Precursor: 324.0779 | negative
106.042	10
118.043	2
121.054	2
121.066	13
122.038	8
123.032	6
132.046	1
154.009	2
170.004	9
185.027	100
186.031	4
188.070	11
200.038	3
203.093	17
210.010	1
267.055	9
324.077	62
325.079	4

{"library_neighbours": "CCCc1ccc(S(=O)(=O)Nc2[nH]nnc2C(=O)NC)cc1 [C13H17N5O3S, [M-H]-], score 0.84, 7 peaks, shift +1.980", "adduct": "[M-H]-", "neutral_mass": "325.0845", "formula": "C12H15N5O4S", "fragments": "267.055 C10H11N4O3S-; 200.038 C8H10NO3S-; 185.027 C8H9O3S-; 123.032 C4H3N4O-; 121.066 C8H9O-", "smiles": "CNC(=O)c1nn[nH]c1NS(=O)(=O)c1ccc(OC)c(C)c1", "instrument": "Bruker timsTOF Pro 2", "collision_energy": "stepped 20/40/60 eV", "ccs": "175.1"}
